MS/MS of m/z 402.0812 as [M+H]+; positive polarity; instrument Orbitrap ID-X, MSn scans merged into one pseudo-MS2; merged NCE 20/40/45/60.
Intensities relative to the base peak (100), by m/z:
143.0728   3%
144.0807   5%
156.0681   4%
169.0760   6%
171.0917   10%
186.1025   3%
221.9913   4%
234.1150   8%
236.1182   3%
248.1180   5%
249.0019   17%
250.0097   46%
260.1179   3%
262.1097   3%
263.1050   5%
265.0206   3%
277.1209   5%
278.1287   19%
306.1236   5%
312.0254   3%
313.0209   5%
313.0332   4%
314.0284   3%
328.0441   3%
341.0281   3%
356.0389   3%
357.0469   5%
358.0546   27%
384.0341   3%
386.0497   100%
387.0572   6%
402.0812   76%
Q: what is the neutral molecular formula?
C19H20BrN3O2
What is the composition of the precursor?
C19H21BrN3O2+
Determine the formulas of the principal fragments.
386.0497 C18H17BrN3O2+, 358.0546 C17H17BrN3O+, 250.0097 C11H11BrN2+
Give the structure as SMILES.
COc1ccc(Nc2cc(C)nc3c(C)cc(Br)c(N)c23)cc1OC
